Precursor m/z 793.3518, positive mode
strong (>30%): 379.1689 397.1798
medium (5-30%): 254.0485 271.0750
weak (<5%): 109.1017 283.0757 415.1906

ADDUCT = [2M+H]+
FORMULA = C19H28N2O5S
SMILES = CCCC1(O)CCN(C(=O)c2ccc(S(=O)(=O)CC(=O)N(C)C)cc2)CC1
NAME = 2-[4-(4-hydroxy-4-propylpiperidine-1-carbonyl)benzenesulfonyl]-N,N-dimethylacetamide
INSTRUMENT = Bruker timsTOF Pro 2
COLLISION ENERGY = stepped 20/40/60 eV
CCS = 278.2
